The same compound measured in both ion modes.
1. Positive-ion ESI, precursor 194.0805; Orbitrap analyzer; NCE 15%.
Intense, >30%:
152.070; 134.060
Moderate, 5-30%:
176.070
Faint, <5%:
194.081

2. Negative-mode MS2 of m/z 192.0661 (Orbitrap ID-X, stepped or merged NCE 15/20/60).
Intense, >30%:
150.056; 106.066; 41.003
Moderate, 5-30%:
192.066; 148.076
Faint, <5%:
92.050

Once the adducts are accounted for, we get 193.0732 from 194.0805 as [M+H]+; 193.0734 from 192.0661 as [M-H]-.
formula: C10H11NO3
fragments: from the [M-H]- precursor, 150.056 C8H8NO2-, 148.076 C9H10NO-, 106.066 C7H8N-, 41.003 C2HO-
smiles: CC(=O)N(C)c1ccccc1C(=O)O
name: 2-[acetyl(methyl)amino]benzoic acid
